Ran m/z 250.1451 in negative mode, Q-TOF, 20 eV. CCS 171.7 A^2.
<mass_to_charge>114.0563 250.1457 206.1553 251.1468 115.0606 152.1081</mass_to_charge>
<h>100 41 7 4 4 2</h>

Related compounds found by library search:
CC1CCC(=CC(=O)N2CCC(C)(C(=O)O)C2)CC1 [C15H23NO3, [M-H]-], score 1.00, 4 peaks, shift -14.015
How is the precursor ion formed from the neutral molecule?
[M-H]-
Which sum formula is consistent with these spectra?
C14H21NO3
Give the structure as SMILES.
C1CC(C)CCC1=CC(=O)N1CCC(C(=O)O)C1
